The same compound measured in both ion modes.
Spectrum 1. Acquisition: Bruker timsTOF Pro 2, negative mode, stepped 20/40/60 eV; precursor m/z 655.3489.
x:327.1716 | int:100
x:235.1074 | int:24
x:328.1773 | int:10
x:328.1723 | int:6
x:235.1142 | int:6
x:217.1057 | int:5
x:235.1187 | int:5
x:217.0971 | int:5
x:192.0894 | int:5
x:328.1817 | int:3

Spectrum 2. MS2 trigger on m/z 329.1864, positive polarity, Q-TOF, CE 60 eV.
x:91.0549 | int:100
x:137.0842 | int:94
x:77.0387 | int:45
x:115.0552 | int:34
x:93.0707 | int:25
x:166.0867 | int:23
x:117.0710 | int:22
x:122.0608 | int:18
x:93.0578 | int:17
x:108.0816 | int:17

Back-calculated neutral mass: 328.1781 from 655.3489 as [2M-H]-; 328.1791 from 329.1864 as [M+H]+.
{"formula": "C19H24N2O3", "fragments": "from the [M+H]+ precursor, 137.0842 C8H11NO+; 115.0552 C9H7+; 93.0707 C7H9+; 91.0549 C7H7+; 77.0387 C6H5+", "smiles": "CC(C)c1cc(C(=O)N(C)CC(O)Cc2ccccc2)cc(O)n1"}
